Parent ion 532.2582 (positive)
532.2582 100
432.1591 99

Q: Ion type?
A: [M+H]+
Q: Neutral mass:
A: 531.2513
Q: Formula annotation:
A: C29H34ClN7O
Q: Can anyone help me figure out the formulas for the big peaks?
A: 432.1591 C24H23ClN5O+
Q: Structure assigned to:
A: HG-14-10-04
Q: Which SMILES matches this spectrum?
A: COc1cc(N2CCC(N3CCN(C)CC3)CC2)ccc1Nc1ncc(Cl)c(-c2c[nH]c3ccccc23)n1
Q: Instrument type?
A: Orbitrap ID-X
Q: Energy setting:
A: NCE 20%
